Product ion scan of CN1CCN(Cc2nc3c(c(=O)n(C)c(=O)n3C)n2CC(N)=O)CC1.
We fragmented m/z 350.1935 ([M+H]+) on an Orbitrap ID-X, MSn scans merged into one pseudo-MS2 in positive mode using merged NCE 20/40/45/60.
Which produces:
70.0649 25
81.0446 30
108.0555 16
113.1071 27
148.0742 11
193.0719 100
250.0935 29
350.1932 85
